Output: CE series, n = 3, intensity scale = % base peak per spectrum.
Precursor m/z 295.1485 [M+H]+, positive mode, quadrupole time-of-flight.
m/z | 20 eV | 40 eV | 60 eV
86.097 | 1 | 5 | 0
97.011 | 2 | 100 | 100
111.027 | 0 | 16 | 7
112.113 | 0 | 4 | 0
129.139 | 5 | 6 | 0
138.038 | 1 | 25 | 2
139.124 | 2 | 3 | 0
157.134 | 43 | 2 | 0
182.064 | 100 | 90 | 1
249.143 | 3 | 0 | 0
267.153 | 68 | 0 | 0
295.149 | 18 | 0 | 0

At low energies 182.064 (C9H12NOS+) dominates the spectrum; 97.011 (C5H5S+) does so at high energies.
FORMULA: C15H22N2O2S
SMILES: CC(C)CC1C(=O)NCCN1C(=O)CCc1ccsc1
